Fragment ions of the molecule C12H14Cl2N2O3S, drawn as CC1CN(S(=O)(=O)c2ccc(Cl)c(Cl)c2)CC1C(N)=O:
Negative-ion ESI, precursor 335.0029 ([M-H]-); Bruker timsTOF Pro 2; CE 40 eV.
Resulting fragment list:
- ABUNDANT, above 30% of base peak: 144.960 [C6H3Cl2-] 208.924 [C6H3Cl2O2S-]
- LESS ABUNDANT, 5-30%: 144.963 223.933 [C6H4Cl2NO2S-]
- LOW ABUNDANCE, below 5%: 159.971 291.999 [C11H12Cl2NO2S-]
CCS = 169.4
